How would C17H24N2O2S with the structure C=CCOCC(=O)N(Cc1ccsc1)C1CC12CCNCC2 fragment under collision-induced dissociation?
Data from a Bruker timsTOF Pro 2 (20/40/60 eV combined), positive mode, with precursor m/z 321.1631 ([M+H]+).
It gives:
(97.011,0.75) <C5H5S+>; (108.082,0.06) <C7H10N+>; (110.097,0.04) <C7H12N+>; (206.100,0.03) <C12H16NS+>; (223.146,0.02) <C12H19N2O2+>; (321.163,1.00) <C17H25N2O2S+>
CCS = 177.5
